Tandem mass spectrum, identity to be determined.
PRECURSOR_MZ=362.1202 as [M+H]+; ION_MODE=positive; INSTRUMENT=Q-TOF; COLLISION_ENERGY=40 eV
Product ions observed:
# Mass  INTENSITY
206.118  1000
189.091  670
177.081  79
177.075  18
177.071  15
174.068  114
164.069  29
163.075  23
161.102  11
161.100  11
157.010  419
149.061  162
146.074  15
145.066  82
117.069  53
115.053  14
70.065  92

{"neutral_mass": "361.1126", "precursor_ion": "C19H18F2NO4+", "fragments": "206.118 C12H16NO2+, 189.091 C12H13O2+, 157.010 C7H3F2O2+", "formula": "C19H17F2NO4", "rdbe": "11", "groups": "amide, phenol, benzene ring, aryl fluoride", "smiles": "Fc1cc(F)cc(O)c1C(=O)NC(c1ccc2c(c1)OCCO2)C1CC1"}
